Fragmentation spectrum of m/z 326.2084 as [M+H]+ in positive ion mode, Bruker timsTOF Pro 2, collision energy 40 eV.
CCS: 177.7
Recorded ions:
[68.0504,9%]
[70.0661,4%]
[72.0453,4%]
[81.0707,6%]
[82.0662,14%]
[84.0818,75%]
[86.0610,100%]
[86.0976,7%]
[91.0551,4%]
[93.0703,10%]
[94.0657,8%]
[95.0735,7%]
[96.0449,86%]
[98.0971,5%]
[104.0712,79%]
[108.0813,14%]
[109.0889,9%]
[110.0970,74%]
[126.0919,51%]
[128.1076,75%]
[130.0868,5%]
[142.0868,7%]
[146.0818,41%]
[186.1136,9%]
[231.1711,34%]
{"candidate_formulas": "C9H27N9O2S (+0.9 ppm), C16H27N3O4 (+3.0 ppm), C16H27F4NO (-5.4 ppm), C10H28N7O3P (+6.1 ppm), C15H30F2NO2P (+8.9 ppm); 23 CHNOPSFCl formulas within 10 ppm", "formula": "C16H27N3O4", "fragments": "146.0818 C6H12NO3+; 128.1076 C7H14NO+; 126.0919 C7H12NO+; 110.0970 C7H12N+; 104.0712 C4H10NO2+; 96.0449 C5H6NO+; 86.0610 C4H8NO+; 84.0818 C5H10N+", "rdbe": "5", "smiles": "Cc1oncc1CN1CC(COCC(=O)N(C)C)OC(C)(C)C1"}
